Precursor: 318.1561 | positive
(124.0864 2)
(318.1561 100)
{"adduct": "[M+H]+", "neutral_mass": "317.1488", "formula": "C15H19N5O3", "precursor_ion": "C15H20N5O3+", "smiles": "CCNc1nc(NCC)nc(Oc2ccc(C(=O)OC)cc2)n1", "instrument": "Orbitrap ID-X", "collision_energy": "NCE 20"}
